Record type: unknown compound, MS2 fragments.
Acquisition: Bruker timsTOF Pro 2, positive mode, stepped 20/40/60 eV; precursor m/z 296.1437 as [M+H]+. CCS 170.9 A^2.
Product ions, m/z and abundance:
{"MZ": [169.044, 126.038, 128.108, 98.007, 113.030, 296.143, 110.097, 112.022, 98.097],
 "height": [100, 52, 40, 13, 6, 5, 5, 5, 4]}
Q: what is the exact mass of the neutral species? 295.1354. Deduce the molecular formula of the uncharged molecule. C14H21N3O2S. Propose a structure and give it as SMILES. CC(CNC(=O)N1CCC2(CCO2)CC1)c1nccs1. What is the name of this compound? N-[2-(1,3-thiazol-2-yl)propyl]-1-oxa-7-azaspiro[3.5]nonane-7-carboxamide.
